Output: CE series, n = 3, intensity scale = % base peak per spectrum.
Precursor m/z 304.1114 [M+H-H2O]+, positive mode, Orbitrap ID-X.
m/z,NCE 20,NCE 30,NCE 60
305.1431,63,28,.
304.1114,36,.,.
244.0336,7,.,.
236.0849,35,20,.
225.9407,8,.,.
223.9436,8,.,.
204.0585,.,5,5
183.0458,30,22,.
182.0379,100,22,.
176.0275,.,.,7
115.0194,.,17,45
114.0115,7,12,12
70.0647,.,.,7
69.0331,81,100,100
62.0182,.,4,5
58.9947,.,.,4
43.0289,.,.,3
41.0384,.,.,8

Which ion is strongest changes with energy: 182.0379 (C7H8N3OS+) at the low end, 69.0331 (C4H5O+) at the high end.
- Which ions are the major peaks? 236.0849 C11H14N3OS+, 183.0458 C7H9N3OS+, 182.0379 C7H8N3OS+, 115.0194 C3H5N3S+, 114.0115 C3H4N3S+, 69.0331 C4H5O+
- What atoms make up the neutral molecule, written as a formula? C15H19N3O3S
- Propose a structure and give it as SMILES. Cc1cccc(C)c1OCC(=O)NNC(=S)NC(=O)C1CC1
